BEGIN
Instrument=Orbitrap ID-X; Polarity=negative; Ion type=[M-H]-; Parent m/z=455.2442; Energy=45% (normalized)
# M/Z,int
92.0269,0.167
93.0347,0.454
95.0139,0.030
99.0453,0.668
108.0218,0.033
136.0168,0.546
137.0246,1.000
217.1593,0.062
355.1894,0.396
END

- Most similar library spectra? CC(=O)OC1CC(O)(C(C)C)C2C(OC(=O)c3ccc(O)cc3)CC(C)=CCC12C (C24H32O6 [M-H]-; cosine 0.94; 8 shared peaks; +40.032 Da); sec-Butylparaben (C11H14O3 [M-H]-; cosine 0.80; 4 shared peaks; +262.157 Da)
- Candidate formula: C27H36O6
- Proposed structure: CC=C(C)C(=O)OC1C=C(C)CC(OC(=O)c2ccc(O)cc2)C2C1(C)CCC2(O)C(C)C
- Reference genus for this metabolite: Ferula
